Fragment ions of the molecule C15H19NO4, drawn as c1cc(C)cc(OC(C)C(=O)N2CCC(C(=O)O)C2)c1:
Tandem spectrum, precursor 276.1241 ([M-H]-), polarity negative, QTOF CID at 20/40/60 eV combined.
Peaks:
<5% at m/z 106.0422 / 114.0543.
5-30% at m/z 106.0659 / 92.0267.
>30% at m/z 107.0498 / 276.1245 / 160.1129 / 178.0877.
Ion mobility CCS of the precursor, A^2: 180.2
